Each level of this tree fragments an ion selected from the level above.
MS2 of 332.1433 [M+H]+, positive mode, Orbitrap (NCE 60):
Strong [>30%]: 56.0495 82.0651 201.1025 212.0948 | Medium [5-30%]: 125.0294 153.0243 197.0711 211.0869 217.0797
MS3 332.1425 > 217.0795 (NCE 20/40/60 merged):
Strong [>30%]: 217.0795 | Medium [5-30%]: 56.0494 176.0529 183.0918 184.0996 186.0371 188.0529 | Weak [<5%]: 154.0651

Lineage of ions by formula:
C17H22N3O2S+ -(C5H9NO2)-> C12H13N2S+
1. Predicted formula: C17H21N3O2S
2. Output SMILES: Cc1c(CC(=S)N2CCOCC2)c(=O)n(-c2ccccc2)n1C
3. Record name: 1,5-dimethyl-4-[2-(4-morpholinyl)-2-thioxoethyl]-2-phenyl-1,2-dihydro-3H-pyrazol-3-one
